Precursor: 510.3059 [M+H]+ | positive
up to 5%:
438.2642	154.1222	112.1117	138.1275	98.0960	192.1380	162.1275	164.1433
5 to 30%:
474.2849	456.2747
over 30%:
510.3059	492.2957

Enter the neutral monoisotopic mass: 509.2989. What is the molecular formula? C27H43NO8. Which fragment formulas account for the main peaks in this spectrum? 492.2957 C27H42NO7+; 474.2849 C27H40NO6+; 456.2747 C27H38NO5+; 438.2642 C27H36NO4+. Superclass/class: Steroids and steroid derivatives / Steroidal alkaloids. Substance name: Germine. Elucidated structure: C12(O)C(O)C(O)C3C(CN4CC(C)CCC4C3(C)O)C1CC13OC4(O)C(O)CCC1(C)C4CC(O)C23. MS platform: Orbitrap ID-X. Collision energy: NCE 20/60 merged.
